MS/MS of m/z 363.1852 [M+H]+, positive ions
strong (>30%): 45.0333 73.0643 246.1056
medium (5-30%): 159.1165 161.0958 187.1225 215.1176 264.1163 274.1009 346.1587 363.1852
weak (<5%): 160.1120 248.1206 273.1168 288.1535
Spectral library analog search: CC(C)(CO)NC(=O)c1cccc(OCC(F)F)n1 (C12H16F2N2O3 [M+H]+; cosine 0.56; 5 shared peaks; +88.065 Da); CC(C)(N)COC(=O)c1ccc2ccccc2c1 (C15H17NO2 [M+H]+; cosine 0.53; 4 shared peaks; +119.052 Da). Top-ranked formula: C18H26N4O2S. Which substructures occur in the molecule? amide, methoxy, thioether, benzene ring. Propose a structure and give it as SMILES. COCCCn1c(SCC(N)=O)nnc1-c1ccc(C(C)(C)C)cc1. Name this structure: 2-[[5-(4-tert-butylphenyl)-4-(3-methoxypropyl)-1,2,4-triazol-3-yl]sulfanyl]acetamide. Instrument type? Orbitrap ID-X. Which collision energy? NCE 45.
